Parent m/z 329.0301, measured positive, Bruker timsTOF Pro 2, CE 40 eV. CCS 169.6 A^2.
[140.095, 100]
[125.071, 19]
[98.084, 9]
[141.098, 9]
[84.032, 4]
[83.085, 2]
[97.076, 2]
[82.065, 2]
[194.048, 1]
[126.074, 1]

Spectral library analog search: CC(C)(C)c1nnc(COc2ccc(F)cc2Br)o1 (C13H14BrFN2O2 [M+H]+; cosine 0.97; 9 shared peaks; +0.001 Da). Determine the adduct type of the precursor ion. [M+H]+. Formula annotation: C13H14BrFN2O2. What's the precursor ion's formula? C13H15BrFN2O2+. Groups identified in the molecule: benzene ring, aryl fluoride, aryl bromide. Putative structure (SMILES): CC(C)(C)c1nnc(COc2ccc(Br)cc2F)o1.
